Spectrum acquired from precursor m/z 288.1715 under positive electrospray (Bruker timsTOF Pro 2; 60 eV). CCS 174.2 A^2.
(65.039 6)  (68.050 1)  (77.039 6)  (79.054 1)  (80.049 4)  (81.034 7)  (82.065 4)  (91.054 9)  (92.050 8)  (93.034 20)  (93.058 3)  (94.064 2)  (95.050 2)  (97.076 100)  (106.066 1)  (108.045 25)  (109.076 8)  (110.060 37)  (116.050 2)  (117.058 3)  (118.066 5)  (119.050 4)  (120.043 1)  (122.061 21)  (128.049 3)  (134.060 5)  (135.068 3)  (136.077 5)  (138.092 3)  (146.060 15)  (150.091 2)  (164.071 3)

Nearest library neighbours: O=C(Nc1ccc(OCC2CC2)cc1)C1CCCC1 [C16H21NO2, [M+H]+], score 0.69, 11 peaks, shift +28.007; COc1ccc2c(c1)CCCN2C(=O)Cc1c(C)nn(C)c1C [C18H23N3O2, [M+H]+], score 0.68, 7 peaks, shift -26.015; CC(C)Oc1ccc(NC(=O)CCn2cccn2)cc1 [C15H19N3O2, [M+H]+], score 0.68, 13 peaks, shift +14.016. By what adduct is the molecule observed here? [M+H]+. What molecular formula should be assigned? C16H21N3O2. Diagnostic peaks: 77.039 = phenyl. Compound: 3-(3,5-dimethyl-1H-pyrazol-1-yl)-N-(4-ethoxyphenyl)propanamide. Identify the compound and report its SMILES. c1(C)cc(C)n(CCC(=O)Nc2ccc(OCC)cc2)n1.
